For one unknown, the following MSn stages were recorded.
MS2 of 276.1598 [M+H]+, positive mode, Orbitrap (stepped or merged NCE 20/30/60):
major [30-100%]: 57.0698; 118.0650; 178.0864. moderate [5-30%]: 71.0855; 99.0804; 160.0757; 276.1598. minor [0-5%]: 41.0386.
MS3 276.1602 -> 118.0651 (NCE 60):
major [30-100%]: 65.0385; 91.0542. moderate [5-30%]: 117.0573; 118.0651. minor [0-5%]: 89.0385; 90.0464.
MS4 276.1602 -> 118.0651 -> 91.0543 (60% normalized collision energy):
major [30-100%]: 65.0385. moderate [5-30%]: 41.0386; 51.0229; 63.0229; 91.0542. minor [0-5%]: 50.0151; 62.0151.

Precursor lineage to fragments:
C16H22NO3+ -(C8H14O3)-> C8H8N+ -(CHN)-> C7H7+
- From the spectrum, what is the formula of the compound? C16H21NO3
- Top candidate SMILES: CC(C)(C)CC(=O)N1CC(CC(=O)O)c2ccccc21
